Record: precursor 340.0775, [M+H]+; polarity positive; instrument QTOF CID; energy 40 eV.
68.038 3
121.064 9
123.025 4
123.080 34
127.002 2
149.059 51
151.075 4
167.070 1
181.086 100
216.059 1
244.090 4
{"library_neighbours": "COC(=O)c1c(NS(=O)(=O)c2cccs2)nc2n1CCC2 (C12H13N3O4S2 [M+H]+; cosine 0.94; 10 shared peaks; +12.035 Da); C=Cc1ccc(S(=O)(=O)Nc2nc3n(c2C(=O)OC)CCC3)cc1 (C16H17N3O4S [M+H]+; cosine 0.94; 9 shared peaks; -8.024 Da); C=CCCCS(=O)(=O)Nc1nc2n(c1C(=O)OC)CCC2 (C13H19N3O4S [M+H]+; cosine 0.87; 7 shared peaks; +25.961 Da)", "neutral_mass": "339.0689", "candidate_formulas": "C9H18ClN7OS2 (-0.2 ppm), C14H14FN3O4S (+3.9 ppm), C11H10FN7O5 (-7.4 ppm), C8H17Cl2F2N5O3 (+7.6 ppm); 95 CHNOPSFCl formulas within 10 ppm", "formula": "C14H14FN3O4S", "smiles": "c1(S(=O)(=O)Nc2nc3n(c2C(=O)OC)CCC3)cccc(F)c1", "name": "methyl 2-(3-fluorobenzenesulfonamido)-5H,6H,7H-pyrrolo[1,2-a]imidazole-3-carboxylate"}
